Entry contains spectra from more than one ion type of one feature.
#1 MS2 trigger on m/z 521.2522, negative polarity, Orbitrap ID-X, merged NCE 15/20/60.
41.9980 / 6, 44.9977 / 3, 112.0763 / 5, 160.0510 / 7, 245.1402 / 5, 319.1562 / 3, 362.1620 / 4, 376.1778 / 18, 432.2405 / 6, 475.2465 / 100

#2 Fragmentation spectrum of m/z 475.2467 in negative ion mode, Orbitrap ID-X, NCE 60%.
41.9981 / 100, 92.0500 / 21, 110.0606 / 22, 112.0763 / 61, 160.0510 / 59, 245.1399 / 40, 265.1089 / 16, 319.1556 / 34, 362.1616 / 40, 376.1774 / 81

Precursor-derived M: 476.2540 from 521.2522 as [M+HCOO]-, 476.2540 from 475.2467 as [M-H]-.
Formula	C26H32N6O3
Fragments	from the [M+HCOO]- precursor, 475.2465 C26H31N6O3-; 432.2405 C25H30N5O2-; 376.1778 C21H22N5O2-; 160.0510 C8H6N3O-; 41.9980 CNO-
Smiles	NC(=O)C1CCCN(c2ccc(C(=O)Nc3ccc(N4CCN(C(=O)C5CC5)CC4)nc3)cc2)C1
